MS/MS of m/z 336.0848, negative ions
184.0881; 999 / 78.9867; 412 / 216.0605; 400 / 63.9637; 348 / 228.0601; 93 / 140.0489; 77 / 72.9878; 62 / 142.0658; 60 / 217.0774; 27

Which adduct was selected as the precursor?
[M-H]-
How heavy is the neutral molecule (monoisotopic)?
337.0919
Possible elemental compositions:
C15H19N3O2S2 (+0.6 ppm), C11H15F3N5O2P (+1.6 ppm), C9H15F4N3O6 (+7.1 ppm), C9H19ClF3N5OS (-9.0 ppm), C16H9F2N7 (+9.9 ppm); 84 CHNOPSFCl formulas within 10 ppm
Formula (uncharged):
C15H19N3O2S2
MS2 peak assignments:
228.0601 C12H10N3S-; 216.0605 C11H10N3S-; 184.0881 C11H10N3-; 78.9867 CH3O2S-; 63.9637 O2S-
In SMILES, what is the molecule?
CS(=O)(=O)CCCSc1n[nH]c(-c2ccc3c(c2)CCC3)n1
Which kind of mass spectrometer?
Bruker timsTOF Pro 2
Which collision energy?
60 eV
CCS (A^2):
183.4
